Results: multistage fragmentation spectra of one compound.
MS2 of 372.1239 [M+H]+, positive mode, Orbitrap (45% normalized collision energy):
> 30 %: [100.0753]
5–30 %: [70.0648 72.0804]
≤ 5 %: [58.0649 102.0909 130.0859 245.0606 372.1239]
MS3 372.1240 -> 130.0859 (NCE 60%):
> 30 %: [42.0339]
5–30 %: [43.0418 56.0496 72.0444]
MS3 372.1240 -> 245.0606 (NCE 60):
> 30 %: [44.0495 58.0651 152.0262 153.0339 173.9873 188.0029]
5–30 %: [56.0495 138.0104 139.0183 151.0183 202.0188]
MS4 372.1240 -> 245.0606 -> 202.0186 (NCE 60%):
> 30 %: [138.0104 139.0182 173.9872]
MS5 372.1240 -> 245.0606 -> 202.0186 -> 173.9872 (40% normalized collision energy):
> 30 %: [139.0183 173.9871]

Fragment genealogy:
C17H24Cl2N3O2+ -(C11H12Cl2N2)-> C6H12NO2+
C17H24Cl2N3O2+ -(C6H9NO2)-> C11H15Cl2N2+ -(C2H5N)-> C9H10Cl2N+ -(C2H4)-> C7H6Cl2N+
Neutral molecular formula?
C17H23Cl2N3O2
Propose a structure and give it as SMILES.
CN1CCOC(C(=O)N2CCCN(c3ccc(Cl)c(Cl)c3)CC2)C1
